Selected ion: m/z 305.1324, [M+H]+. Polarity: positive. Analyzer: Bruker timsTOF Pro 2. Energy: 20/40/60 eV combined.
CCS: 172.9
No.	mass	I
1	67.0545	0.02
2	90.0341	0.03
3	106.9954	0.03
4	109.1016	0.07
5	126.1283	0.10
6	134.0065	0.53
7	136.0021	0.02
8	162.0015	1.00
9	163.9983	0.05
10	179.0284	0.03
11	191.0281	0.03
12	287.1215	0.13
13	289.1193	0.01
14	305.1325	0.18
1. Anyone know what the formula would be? C16H20N2O2S
2. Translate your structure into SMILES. N1(C(=O)c2ccc3ncsc3c2)CCCC1(CO)CCC
